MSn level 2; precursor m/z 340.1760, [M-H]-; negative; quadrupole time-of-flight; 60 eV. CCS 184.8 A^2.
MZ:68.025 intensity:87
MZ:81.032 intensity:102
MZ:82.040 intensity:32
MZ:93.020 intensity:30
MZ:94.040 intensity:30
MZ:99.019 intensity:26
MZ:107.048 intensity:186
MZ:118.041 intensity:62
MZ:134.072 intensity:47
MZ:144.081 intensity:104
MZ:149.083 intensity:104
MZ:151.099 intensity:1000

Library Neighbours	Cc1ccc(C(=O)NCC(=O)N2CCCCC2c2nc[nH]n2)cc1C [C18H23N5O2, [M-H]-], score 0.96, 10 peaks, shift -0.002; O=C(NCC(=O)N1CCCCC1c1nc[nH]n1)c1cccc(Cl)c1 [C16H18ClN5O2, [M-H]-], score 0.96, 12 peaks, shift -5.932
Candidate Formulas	C18H31NOS2 (-4.2 ppm), C18H23N5O2 (-5.6 ppm), C21H27NOS (+5.7 ppm), C13H23N7O4 (+6.2 ppm), C13H26F3N5S (-8.3 ppm); 30 CHNOPSFCl formulas within 10 ppm
Formula	C18H23N5O2
Fragments	151.099 C7H11N4-; 149.083 C7H9N4-; 144.081 C10H10N-
Smiles	Cc1cc(C)cc(C(=O)NCC(=O)N2CCCCC2c2nc[nH]n2)c1
